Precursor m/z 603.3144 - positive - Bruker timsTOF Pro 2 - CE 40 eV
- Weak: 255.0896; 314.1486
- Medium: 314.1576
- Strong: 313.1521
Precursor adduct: [2M+Na]+. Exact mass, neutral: 290.1630. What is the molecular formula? C16H22N2O3. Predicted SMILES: CC(C(=O)NCc1ccc2c(c1)OCO2)N1CCCCC1.
